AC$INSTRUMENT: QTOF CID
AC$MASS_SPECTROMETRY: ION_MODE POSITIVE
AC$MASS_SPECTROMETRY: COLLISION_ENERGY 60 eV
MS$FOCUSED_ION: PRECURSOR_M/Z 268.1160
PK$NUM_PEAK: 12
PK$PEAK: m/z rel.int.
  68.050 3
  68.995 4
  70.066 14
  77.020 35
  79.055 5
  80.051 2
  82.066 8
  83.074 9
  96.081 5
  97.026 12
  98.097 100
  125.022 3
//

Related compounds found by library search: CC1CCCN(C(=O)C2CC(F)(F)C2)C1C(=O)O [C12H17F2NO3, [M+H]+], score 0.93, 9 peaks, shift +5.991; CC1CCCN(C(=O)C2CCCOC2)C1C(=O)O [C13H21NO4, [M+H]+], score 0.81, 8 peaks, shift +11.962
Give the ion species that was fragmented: [M+H]+
From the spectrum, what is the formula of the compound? C11H16F3NO3
Give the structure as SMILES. CC1(C(=O)O)CCCN(C(=O)CCC(F)(F)F)C1
